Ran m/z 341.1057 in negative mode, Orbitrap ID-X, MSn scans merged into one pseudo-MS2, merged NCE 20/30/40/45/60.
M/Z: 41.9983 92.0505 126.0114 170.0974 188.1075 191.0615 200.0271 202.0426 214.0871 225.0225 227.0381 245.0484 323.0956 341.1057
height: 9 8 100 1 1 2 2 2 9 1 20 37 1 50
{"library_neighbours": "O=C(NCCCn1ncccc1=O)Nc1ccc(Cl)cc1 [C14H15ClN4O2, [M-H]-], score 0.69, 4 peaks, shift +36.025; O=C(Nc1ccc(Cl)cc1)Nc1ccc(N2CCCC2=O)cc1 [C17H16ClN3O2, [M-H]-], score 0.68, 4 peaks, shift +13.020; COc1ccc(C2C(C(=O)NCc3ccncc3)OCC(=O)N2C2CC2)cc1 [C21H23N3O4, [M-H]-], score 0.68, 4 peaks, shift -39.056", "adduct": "[M-H]-", "candidate_formulas": "C13H20F2O8 (+1.0 ppm), C11H20ClF5N2O2 (-1.1 ppm), C15H17F3N4S (+1.1 ppm), C19H19ClN2O2 (-1.5 ppm), C20H14N4O2 (+3.8 ppm); 38 CHNOPSFCl formulas within 5 ppm", "formula": "C19H19ClN2O2", "diagnostic_ions": "41.9983 = cyanate", "smiles": "C1CCCC1C(=O)Nc1ccccc1C(=O)Nc1ccc(Cl)cc1", "name": "N-(4-chlorophenyl)-2-[(cyclopentylcarbonyl)amino]benzamide"}
